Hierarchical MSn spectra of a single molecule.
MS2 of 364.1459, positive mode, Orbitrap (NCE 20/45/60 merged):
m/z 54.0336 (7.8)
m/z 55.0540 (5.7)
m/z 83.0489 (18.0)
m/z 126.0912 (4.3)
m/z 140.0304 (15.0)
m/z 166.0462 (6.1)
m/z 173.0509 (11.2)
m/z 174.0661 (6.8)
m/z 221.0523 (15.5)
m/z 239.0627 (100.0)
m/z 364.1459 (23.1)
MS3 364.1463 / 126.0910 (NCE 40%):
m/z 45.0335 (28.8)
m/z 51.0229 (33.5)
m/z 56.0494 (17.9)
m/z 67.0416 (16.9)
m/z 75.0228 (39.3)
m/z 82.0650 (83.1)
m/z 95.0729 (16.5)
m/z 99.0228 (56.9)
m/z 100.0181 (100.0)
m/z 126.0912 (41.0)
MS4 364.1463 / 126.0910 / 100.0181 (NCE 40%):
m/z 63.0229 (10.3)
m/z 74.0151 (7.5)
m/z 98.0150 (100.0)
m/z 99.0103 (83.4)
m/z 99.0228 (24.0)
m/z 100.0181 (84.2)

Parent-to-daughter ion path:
C18H20F2N3O3+, minus C11H8F2N2O2 gives C7H12NO+, minus H10O gives C7H2N+
Q: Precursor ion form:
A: [M+H]+
Q: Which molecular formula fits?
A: C18H19F2N3O3
Q: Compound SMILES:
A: Cc1cn(-c2c(F)cccc2F)nc1C(=O)N1CCOCC12CCOC2
